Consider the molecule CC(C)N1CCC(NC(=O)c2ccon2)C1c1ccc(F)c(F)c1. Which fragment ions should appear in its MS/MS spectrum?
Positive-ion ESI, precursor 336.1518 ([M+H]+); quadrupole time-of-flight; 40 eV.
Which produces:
72.081   14
96.008   21
127.036   5
145.045   9
153.052   14
154.049   5
164.043   5
165.052   47
180.062   8
181.069   7
182.042   5
182.078   100
196.057   5
224.125   29
251.064   5
265.078   5
